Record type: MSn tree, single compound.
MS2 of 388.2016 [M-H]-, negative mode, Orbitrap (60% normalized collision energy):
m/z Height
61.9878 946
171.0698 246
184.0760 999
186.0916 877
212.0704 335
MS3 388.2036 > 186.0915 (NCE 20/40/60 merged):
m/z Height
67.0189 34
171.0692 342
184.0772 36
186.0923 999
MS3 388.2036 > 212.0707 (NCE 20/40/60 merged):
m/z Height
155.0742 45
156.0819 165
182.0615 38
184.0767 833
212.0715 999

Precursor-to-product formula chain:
C24H26N3O2- -(C12H14N2O)-> C12H12NO-
C24H26N3O2- -(C11H16N2)-> C13H10NO2-
What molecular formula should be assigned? C24H27N3O2. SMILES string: Cc1ccc2cc(CCC(=O)NCCN3CCc4ccccc4C3)c(=O)[nH]c2c1. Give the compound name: 3-(2-HYDROXY-7-METHYLQUINOLIN-3-YL)-N-[2-(1,2,3,4-TETRAHYDROISOQUINOLIN-2-YL)ETHYL]PROPANAMIDE.
